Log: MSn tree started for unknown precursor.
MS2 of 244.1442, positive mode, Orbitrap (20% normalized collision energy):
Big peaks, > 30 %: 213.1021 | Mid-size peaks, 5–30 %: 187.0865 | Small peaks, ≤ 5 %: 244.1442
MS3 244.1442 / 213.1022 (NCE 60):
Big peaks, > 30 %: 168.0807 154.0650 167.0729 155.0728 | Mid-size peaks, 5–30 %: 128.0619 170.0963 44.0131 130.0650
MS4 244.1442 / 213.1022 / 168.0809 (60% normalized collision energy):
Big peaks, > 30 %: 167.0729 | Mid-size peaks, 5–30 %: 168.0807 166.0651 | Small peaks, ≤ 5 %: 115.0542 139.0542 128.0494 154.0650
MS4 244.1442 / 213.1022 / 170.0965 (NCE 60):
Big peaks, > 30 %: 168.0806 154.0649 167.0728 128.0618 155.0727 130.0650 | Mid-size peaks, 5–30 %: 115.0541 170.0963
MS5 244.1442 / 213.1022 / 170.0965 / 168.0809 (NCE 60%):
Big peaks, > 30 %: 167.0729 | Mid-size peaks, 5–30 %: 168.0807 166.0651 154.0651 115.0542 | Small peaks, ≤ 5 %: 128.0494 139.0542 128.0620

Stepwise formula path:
C14H18N3O+, minus CH5N gives C13H13N2O+, minus CH3NO gives C12H10N+
C14H18N3O+, minus CH5N gives C13H13N2O+, minus CHNO gives C12H12N+, minus H2 gives C12H10N+
{"adduct": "[M+H]+", "formula": "C14H17N3O", "class": "Indoles and derivatives / Carbazoles", "smiles": "CNC1CCc2[nH]c3ccc(C(N)=O)cc3c2C1", "name": "Frovatriptan"}
